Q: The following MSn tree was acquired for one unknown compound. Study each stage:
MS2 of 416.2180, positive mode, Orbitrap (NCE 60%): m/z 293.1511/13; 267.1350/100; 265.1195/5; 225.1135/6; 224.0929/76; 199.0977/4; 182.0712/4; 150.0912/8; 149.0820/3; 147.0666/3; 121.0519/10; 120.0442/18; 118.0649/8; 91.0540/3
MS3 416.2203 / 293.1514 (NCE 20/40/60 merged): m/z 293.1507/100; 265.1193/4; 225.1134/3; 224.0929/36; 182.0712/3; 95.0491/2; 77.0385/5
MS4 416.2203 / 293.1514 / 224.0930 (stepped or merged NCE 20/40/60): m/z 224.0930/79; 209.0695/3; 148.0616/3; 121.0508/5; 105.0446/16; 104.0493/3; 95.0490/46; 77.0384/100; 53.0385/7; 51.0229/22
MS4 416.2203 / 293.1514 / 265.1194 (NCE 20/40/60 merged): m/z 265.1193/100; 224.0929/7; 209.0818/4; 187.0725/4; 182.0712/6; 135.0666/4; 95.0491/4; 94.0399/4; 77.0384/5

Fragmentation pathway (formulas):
C23H26N7O+, minus C7H9NO gives C16H17N6+, minus C4H7N gives C12H10N5+
C23H26N7O+, minus C7H9NO gives C16H17N6+, minus C2H4 gives C14H13N6+
- Which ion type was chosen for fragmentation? [M+H]+
- Proposed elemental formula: C23H25N7O
- In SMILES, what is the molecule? COc1ccccc1N1CCN(c2nc(Nc3ccccc3)c3cnn(C)c3n2)CC1
